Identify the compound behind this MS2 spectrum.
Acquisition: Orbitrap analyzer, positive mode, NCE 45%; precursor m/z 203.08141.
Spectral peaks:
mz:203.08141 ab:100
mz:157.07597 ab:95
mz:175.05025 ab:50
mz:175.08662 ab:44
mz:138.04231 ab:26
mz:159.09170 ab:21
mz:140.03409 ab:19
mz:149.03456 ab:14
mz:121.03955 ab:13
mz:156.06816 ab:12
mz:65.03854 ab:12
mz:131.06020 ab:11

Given [M+H]+, one obtains M = 203.08141 - 1.0073 = 202.0741 Da.
Candidate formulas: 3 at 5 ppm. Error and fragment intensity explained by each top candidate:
C11H10N2O2 -0.5 ppm, 94%
C8H14ClF3 +2.6 ppm, 0%
C6H11ClN6 +3.8 ppm, 4%
m/z 157.07597 fits C11H10N2O2 (as C10H9N2+) and rules out C6H11ClN6.
Formula C11H10N2O2 matches the most product ion signal (-0.5 ppm, 8 rings plus double bonds).
Fragment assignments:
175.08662 C10H11N2O+, loss of carbon monoxide (CO)
175.05025 C9H7N2O2+, loss of ethylene (C2H4)
159.09170 C10H11N2+, loss of carbon dioxide (CO2)
157.07597 C10H9N2+, loss of formic acid (or H2O + CO) (CH2O2)
156.06816 C10H8N2+, loss of CH3O2
131.06020 C8H7N2+, loss of C3H4O2
Structural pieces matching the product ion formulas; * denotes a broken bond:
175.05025 *C(*)c1cn2cc(C(=O)O)ccc2n1
159.09170 *c1ccc2nc(C3CC3)cn2c1
157.07597 *c1ccc2nc(C3CC3)cn2c1
156.06816 *c1ccc2nc(C3CC3)cn2c1
The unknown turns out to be 2-cyclopropylimidazo[1,2-a]pyridine-6-carboxylic acid; its formula is C11H10N2O2 and its SMILES is O=C(O)c1ccc2nc(C3CC3)cn2c1.
